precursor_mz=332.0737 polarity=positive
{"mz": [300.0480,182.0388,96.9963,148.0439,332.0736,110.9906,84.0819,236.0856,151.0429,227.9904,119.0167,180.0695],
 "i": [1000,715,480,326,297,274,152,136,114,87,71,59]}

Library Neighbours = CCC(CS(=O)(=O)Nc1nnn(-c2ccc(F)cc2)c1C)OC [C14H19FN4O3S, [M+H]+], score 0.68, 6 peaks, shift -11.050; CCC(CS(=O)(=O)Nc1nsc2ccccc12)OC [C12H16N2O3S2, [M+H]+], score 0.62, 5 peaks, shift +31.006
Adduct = [M+H]+
Formula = C12H17N3O4S2
Fragments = 300.0480 C11H14N3O3S2+; 227.9904 C7H6N3O2S2+; 182.0388 C7H8N3OS+; 180.0695 C6H14NO3S+; 151.0429 C5H11O3S+; 148.0439 C5H10NO2S+; 119.0167 C4H7O2S+
Smiles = CCC(CS(=O)(=O)NCc1noc(-c2cccs2)n1)OC
Instrument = Bruker timsTOF Pro 2
Collision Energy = 20 eV
Ccs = 172.5
